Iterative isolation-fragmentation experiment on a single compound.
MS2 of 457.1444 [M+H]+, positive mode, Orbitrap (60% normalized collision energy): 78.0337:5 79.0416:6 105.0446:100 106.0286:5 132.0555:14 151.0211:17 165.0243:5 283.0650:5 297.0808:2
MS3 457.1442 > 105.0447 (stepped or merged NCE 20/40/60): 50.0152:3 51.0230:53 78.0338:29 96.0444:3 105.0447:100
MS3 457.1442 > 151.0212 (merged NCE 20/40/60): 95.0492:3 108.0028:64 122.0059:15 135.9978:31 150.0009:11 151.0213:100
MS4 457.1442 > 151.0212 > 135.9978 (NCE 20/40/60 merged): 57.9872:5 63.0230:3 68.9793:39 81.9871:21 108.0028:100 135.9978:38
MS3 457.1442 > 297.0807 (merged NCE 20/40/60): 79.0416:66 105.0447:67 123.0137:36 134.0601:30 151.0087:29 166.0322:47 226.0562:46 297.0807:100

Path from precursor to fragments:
C24H21N6O2S+ -(C9H8N2O)-> C15H13N4OS+
1. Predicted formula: C24H20N6O2S
2. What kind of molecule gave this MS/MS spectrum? Azoles / Oxadiazoles
3. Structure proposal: COc1ccc(-n2c(SCc3nc(-c4ccc(C)cc4)no3)nnc2-c2ccncc2)cc1
4. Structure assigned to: JW74
